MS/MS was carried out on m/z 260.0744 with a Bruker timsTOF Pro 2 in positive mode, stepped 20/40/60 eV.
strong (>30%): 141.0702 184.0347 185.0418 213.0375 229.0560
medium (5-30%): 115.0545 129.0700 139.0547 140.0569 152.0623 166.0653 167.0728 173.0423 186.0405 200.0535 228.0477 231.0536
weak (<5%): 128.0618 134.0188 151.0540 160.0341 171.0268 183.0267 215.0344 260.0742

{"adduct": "[M+H]+", "formula": "C14H13NO2S", "precursor_ion": "C14H14NO2S+", "fragments": "229.0560 C13H11NOS+, 185.0418 C12H9S+, 184.0347 C12H8S+", "rdbe": "9", "smiles": "CONC(=O)c1cc2c(s1)-c1ccccc1CC2", "name": "N-methoxy-4H,5H-naphtho[1,2-b]thiophene-2-carboxamide"}
